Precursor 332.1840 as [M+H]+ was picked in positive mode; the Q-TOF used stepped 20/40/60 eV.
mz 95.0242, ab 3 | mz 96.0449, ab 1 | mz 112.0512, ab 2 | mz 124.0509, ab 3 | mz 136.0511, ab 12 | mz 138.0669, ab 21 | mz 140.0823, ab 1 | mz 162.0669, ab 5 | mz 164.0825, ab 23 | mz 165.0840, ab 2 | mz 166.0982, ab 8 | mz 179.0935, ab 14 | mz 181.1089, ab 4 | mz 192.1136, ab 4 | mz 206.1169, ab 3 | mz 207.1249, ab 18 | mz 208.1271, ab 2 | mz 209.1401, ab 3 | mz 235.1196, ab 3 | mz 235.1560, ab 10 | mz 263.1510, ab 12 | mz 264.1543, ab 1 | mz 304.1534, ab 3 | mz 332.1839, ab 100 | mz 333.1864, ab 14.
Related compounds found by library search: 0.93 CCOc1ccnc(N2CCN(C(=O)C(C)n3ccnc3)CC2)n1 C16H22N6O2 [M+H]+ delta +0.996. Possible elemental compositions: C15H21N7O2 (+3.2 ppm), C14H25N3O6 (+7.2 ppm), C12H27F2N3O3S (+7.9 ppm); 32 CHNOPSFCl formulas within 10 ppm. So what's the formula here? C15H21N7O2. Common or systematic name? 1-[4-(4-ethoxypyrimidin-2-yl)piperazin-1-yl]-2-(1H-1,2,4-triazol-1-yl)propan-1-one. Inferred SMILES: CCOc1ccnc(N2CCN(C(=O)C(C)n3cncn3)CC2)n1.
